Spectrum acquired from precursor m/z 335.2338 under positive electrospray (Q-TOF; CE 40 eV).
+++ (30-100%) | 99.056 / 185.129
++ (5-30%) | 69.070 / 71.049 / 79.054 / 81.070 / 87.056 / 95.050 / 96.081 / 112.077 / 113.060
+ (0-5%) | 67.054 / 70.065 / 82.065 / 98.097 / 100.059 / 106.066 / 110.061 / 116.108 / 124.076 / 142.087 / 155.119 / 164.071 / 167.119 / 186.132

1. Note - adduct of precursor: [M+H]+
2. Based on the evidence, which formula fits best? C19H30N2O3
3. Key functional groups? alcohol, urea, benzene ring
4. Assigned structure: CC(C)(C)c1ccccc1OCCNC(=O)N1CC(C(C)(C)O)C1
